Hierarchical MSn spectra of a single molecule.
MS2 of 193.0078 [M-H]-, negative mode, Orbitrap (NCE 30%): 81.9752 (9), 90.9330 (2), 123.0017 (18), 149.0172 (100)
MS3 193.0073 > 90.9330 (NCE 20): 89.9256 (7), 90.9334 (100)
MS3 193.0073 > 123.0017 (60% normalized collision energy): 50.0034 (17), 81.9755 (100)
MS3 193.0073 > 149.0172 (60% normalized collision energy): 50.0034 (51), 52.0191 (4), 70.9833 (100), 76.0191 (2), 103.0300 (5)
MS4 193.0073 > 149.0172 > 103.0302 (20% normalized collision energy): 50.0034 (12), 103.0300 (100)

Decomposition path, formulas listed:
C8H5N2O2S- -(CO2)-> C7H5N2S- -(CH2S)-> C6H3N2-
formula: C8H6N2O2S
name: 3-methyl-[1,2]thiazolo[5,4-b]pyridine-5-carboxylic acid
smiles: Cc1nsc2ncc(C(=O)O)cc12
